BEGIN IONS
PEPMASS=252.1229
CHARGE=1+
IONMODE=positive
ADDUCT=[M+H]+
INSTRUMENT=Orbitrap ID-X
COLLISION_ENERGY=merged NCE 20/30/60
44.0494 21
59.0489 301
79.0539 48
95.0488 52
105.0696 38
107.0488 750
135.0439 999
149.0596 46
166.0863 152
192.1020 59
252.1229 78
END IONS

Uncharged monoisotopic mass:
251.1158
Parent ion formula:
C13H18NO4+
Major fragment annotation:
192.1020 C11H14NO2+; 166.0863 C9H12NO2+; 149.0596 C9H9O2+; 135.0439 C8H7O2+; 107.0488 C7H7O+; 95.0488 C6H7O+; 79.0539 C6H7+; 59.0489 C3H7O+
m/z 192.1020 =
C11H14NO2+
Interpret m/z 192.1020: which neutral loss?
C2H4O2
Provide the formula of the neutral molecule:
C13H17NO4
Double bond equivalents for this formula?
6
Which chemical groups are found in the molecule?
carboxylic acid; amide; methoxy; benzene ring
Elucidated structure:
COC(C)C(=O)N(C)Cc1ccc(C(=O)O)cc1
